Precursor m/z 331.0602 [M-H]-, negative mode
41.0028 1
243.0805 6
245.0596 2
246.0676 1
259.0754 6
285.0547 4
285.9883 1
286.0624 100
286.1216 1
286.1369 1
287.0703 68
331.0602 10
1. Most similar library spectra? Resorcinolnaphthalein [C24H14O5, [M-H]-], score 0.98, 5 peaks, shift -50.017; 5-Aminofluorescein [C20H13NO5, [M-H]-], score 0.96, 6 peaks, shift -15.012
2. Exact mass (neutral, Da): 332.0685
3. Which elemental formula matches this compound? C20H12O5
4. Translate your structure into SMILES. O=C1OC2(c3ccc(O)cc3Oc3cc(O)ccc32)c2ccccc21
5. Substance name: fluorescein
6. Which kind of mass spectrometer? Orbitrap ID-X
7. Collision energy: 30% (normalized)
